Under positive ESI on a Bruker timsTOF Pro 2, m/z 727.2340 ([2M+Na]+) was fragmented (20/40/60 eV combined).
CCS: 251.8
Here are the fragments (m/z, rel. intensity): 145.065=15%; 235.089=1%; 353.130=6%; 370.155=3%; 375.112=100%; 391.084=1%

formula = C20H17FN2O3
smiles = Fc1ccc2c(c1)NC(=O)CC2C(=O)NC(C)c1cc2ccccc2o1
